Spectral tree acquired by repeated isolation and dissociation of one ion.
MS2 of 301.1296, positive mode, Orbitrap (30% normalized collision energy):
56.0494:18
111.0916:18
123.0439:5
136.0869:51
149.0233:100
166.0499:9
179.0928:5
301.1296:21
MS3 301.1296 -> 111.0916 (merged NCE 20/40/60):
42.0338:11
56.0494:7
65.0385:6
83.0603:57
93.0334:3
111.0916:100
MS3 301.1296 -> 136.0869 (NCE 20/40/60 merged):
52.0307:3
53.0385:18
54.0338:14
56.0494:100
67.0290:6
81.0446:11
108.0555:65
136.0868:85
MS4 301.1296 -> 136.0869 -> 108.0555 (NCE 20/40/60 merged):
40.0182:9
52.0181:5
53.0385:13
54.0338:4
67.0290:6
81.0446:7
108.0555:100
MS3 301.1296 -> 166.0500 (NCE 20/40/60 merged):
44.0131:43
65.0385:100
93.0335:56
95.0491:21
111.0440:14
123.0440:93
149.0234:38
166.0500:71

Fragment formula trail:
C15H17N4O3+ -(C9H6N2O3)-> C6H11N2+
C15H17N4O3+ -(C8H7NO3)-> C7H10N3+ -(C2H4)-> C5H6N3+
C15H17N4O3+ -(C7H9N3)-> C8H8NO3+
1. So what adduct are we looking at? [M+H]+
2. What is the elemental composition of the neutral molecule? C15H16N4O3
3. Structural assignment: CCn1cc(C=NNC(=O)c2ccc3c(c2)OCO3)c(C)n1
